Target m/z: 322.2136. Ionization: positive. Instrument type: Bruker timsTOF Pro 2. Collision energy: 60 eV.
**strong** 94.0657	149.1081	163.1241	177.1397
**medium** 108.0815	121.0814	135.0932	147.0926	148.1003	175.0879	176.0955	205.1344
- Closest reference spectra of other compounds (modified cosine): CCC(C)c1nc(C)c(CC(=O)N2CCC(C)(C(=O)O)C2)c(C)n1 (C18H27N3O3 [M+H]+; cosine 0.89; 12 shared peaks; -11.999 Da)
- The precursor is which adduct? [M+H]+
- Candidate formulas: C15H32NO4P (-1.8 ppm), C17H27N3O3 (+3.4 ppm), C17H27F4N (-5.1 ppm), C10H24FN9O2 (+8.2 ppm); 15 CHNOPSFCl formulas within 10 ppm
- Formula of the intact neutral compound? C17H27N3O3
- Can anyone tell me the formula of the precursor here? C17H28N3O3+
- Label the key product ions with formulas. 177.1397 C11H17N2+; 175.0879 C10H11N2O+; 163.1241 C10H15N2+; 149.1081 C9H13N2+; 148.1003 C9H12N2+; 147.0926 C9H11N2+; 135.0932 C8H11N2+; 94.0657 C6H8N+
- What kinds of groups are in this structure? amide, alcohol, pyrrolidine, pyrimidine
- SMILES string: CCC(C)c1nc(C)c(CC(=O)N2CC(O)CC2CO)c(C)n1
